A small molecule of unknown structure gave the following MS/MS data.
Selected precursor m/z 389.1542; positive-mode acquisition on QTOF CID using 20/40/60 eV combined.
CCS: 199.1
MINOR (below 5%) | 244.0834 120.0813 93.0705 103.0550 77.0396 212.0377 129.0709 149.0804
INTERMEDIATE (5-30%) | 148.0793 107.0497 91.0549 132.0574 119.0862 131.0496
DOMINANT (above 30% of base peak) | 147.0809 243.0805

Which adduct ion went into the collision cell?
[M+H]+
Write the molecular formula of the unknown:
C20H24N2O4S
Proposed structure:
C1Cc2c(O)cccc2C(NC(=O)c2cc(C)c(C)c(S(=O)(=O)NC)c2)C1
Can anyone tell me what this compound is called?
N-(5-hydroxy-1,2,3,4-tetrahydronaphthalen-1-yl)-3,4-dimethyl-5-(methylsulfamoyl)benzamide
